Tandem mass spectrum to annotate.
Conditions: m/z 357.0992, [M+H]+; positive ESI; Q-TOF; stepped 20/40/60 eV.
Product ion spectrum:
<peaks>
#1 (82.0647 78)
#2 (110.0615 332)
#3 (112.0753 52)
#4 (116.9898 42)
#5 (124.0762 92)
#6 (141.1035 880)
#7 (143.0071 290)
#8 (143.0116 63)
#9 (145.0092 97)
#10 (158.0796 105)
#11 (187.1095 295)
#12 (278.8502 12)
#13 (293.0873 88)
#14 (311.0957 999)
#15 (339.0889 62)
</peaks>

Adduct [M+H]+ -> M = 357.0992 - 1.0073 = 356.0919 Da
The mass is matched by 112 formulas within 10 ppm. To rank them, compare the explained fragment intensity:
C12H16F4N4O2S -3.1 ppm, 44%
C16H18ClFN2O4 -5.6 ppm, 43%
C10H21N4O6PS -0.1 ppm, 42%
C15H15F3N4OS +0.2 ppm, 42%
C10H13FN10O2S -2.4 ppm, 42%
Peak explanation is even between C16H18ClFN2O4 and C12H16F4N4O2S. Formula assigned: C16H18ClFN2O4 (-5.6 ppm, RDBE 8).
Proposed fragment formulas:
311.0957 C15H17ClFN2O2+, loss of formic acid (or H2O + CO) (CH2O2)
158.0796 C7H12NO3+, loss of C9H7ClFNO
145.0092 C9H2FO+, loss of C7H17ClN2O3
143.0071 C7H5ClF+, loss of C9H14N2O4
141.1035 C7H13N2O+, loss of C9H6ClFO3
124.0762 C7H10NO+, loss of C9H9ClFNO3
82.0647 C5H8N+, loss of C11H11ClFNO4
Likely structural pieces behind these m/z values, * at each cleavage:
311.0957 *C1CCC(C(=O)NC)CN1C(=O)Cc1ccc(Cl)c(F)c1
158.0796 *C(CCC(*)C(=O)NC)C(=O)O
143.0071 *Cc1ccc(Cl)c(F)c1
141.1035 *C1CCC(C(=O)NC)CN1*
Compound: CNC(=O)C1CCC(C(=O)O)N(C(=O)Cc2ccc(Cl)c(F)c2)C1; Formula: C16H18ClFN2O4
